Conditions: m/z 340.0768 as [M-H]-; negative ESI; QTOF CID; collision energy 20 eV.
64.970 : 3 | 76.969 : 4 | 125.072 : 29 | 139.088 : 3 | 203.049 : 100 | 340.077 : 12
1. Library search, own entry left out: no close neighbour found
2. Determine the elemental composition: C14H16FN3O4S
3. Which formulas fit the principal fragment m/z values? 203.049 C7H11N2O3S-, 125.072 C6H9N2O-, 76.969 CHO2S-, 64.970 HO2S-
4. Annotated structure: n1c(CCC)noc1CS(=O)(=O)CC(=O)Nc1cccc(F)c1
